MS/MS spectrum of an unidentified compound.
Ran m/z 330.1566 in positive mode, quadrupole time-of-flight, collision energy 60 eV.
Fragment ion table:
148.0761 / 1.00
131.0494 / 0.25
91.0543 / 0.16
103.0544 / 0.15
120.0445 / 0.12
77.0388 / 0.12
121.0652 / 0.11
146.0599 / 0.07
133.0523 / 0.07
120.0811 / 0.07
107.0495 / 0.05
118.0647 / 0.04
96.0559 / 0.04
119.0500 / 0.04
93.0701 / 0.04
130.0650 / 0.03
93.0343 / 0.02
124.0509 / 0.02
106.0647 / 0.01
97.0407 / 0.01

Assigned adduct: [M+H]+. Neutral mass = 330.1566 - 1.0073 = 329.1493 Da.
My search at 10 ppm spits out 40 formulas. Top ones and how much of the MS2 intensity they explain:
C16H19N5O3 +1.6 ppm, 100%
C13H20FN5O4 -1.8 ppm, 100%
C14H24N3O4P -3.4 ppm, 100%
C11H20ClN9O +4.2 ppm, 100%
C10H20N9O2P +4.8 ppm, 100%
Parsimony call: C16H19N5O3 (+1.6 ppm, RDBE 10) beats C13H20FN5O4, which covers the fragments equally but needs more heteroatom kinds.
Proposed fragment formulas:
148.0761 C9H10NO+, loss of C7H10N4O2
146.0599 C9H8NO+, loss of C7H12N4O2
133.0523 C6H5N4+, loss of C10H15NO3
131.0494 C9H7O+, loss of C7H13N5O2
121.0652 C8H9O+, loss of C8H11N5O2
120.0445 C7H6NO+, loss of C9H14N4O2
103.0544 C8H7+, loss of C8H13N5O3
91.0543 C7H7+, loss of C9H13N5O3; benzyl/tropylium
77.0388 C6H5+, loss of C10H15N5O3; phenyl
Which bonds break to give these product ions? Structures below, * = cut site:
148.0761 *C1NCCOc2ccccc21
146.0599 *C1NCCOc2ccccc21
121.0652 *CCOc1ccccc1*
77.0388 *c1ccccc1*
The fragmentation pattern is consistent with CNC(=O)Cn1cc(NC(=O)C2NCCOc3ccccc32)cn1, formula C16H19N5O3.
